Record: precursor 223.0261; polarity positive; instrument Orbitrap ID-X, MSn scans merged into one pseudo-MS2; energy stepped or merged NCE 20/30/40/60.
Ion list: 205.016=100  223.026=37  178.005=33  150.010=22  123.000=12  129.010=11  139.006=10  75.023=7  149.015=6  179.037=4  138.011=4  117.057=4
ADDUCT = [M+H]+
NEUTRAL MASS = 222.0196
PRECURSOR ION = C10H8ClN2O2+
FRAGMENTS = 205.016 C10H6ClN2O+, 179.037 C9H8ClN2+, 75.023 C6H3+
NEUTRAL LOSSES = H2O (water) to 205.016; CO2 (carbon dioxide) to 179.037
FORMULA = C10H7ClN2O2
RDBE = 8
GROUPS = carboxylic acid; benzene ring; pyrazole; aryl chloride
SMILES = c1cc(Cl)ccc1-c1[nH]ncc1C(=O)O
